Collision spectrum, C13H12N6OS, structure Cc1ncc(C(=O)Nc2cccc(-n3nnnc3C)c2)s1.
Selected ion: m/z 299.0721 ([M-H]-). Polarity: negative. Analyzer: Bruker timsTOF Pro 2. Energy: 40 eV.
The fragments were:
[98.007,31] "C4H4NS-" | [104.038,13] | [129.045,5] | [144.056,5] "C8H6N3-" | [145.064,19] |
[157.040,13] | [158.037,5] | [172.052,100]
